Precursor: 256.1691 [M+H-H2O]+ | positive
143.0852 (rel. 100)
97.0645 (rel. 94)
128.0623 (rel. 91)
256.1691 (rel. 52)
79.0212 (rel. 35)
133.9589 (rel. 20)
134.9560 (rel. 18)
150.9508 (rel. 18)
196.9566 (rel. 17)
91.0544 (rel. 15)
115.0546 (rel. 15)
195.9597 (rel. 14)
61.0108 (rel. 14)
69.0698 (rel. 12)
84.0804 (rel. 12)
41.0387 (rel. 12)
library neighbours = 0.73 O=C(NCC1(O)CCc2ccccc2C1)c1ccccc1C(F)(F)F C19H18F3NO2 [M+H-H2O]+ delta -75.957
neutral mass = 273.1729
formula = C17H23NO2
rdbe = 7
smiles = CC1(C)CC1C(=O)NCC1CCC(c2ccccc2)O1
instrument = Orbitrap ID-X
collision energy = NCE 20/30/60 merged
